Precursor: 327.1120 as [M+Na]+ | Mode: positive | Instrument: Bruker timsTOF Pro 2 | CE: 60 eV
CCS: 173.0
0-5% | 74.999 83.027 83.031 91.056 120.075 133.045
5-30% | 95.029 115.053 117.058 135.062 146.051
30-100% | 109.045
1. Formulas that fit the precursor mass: C16H17FN2O3 (+1.5 ppm), C11H20F4N2OS (-1.5 ppm), C11H21ClN6S (-3.0 ppm), C10H18FN6O2P (+4.9 ppm); 44 CHNOPSFCl formulas within 10 ppm
2. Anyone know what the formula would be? C16H17FN2O3
3. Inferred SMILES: c1(CC2CCCN2C(=O)c2cc(CO)on2)ccc(F)cc1
4. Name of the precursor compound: (3-{2-[(4-fluorophenyl)methyl]pyrrolidine-1-carbonyl}-1,2-oxazol-5-yl)methanol
